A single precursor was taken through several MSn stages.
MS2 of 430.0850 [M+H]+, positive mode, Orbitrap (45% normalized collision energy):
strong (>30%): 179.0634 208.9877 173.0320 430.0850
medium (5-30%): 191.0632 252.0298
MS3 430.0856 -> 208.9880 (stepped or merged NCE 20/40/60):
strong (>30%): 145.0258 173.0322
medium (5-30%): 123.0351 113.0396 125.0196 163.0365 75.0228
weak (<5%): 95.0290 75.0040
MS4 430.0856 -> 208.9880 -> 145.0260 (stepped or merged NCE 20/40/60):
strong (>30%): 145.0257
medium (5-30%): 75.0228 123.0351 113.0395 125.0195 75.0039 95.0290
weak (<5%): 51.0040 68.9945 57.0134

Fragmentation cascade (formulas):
C18H19F3N3O2S2+ -(C11H15N3S)-> C7H4F3O2S+ -(O2S)-> C7H4F3+
1. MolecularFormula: C18H18F3N3O2S2
2. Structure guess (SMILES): c1(C)c(-c2ccsc2)c(C)nn1CCNS(=O)(=O)c1cccc(C(F)(F)F)c1
